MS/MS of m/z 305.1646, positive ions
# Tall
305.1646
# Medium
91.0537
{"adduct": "[M+H]+", "formula": "C20H20N2O", "fragments": "91.0537 C7H7+", "smiles": "Cc1cc(NCc2ccccc2)cc(=O)n1Cc1ccccc1", "instrument": "Orbitrap ID-X", "collision_energy": "NCE 20"}
